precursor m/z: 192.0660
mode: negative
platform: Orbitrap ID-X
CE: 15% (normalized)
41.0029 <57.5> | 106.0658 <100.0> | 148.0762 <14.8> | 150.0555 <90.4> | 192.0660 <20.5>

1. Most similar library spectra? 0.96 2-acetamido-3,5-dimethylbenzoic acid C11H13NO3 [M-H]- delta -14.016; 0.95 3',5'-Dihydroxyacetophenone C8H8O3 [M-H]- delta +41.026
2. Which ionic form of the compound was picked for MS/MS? [M-H]-
3. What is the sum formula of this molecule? C10H11NO3
4. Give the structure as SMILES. CC(=O)N(C)c1ccccc1C(=O)O
